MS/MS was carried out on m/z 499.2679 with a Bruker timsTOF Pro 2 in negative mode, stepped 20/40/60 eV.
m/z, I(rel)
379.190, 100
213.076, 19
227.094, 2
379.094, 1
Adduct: [M+HCOO]-
Formula: C24H34N6O3
Precursor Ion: C25H35N6O5-
Fragments: 379.190 C20H23N6O2-
Smiles: c12ccc(C)cc1c(=O)n(C)c1nnc(CN3CCCCC3C(C)NC(=O)OC(C)(C)C)n21
